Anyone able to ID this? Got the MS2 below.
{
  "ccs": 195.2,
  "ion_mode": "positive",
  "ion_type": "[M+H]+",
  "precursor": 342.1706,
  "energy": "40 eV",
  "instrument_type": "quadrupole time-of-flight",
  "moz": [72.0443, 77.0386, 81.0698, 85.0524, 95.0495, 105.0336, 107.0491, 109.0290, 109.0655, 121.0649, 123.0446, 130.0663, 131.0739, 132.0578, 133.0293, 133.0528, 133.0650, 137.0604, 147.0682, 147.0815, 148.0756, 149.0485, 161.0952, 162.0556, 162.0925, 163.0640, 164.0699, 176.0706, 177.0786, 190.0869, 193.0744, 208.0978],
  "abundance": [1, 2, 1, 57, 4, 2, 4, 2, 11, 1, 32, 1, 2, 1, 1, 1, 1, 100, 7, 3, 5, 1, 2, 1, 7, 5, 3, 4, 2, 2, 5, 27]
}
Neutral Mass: 341.1627
Formula: C20H23NO4
Rdbe: 10
Groups: amide, methoxy, benzene ring
Smiles: COc1ccc(OCC(=O)NCCOc2ccc3c(c2)CCC3)cc1
Name: N-[2-(2,3-dihydro-1H-inden-5-yloxy)ethyl]-2-(4-methoxyphenoxy)acetamide
